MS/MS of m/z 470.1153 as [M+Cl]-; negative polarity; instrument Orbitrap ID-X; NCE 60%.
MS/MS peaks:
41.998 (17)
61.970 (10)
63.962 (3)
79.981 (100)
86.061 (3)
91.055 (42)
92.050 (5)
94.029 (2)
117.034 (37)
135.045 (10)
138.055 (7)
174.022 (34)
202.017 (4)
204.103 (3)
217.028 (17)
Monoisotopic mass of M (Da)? 435.1464. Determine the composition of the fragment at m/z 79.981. H2NO2S-. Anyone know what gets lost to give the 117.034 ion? C12H20ClN3O5S. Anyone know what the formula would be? C20H25N3O6S. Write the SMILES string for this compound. O=C(NCC(C(=O)N1CCOCC1)c1ccccc1)c1c(C)oc(C)c1S(N)(=O)=O.
